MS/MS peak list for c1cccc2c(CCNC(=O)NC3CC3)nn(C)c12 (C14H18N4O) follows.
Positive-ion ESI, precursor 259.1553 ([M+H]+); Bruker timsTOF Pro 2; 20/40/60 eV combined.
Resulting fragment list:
# tall [above 30% of base peak]
159.0928 [C10H11N2+], 202.0989 [C11H12N3O+]
# medium [5-30%]
115.0553, 117.0584, 119.0614 [C7H7N2+], 144.0692 [C9H8N2+], 176.1189 [C10H14N3+]
# short [below 5%]
77.0398 [C6H5+], 91.0553, 92.0508, 106.0663, 130.0661 [C9H8N+], 143.0624 [C9H7N2+], 259.1560 [C14H19N4O+]
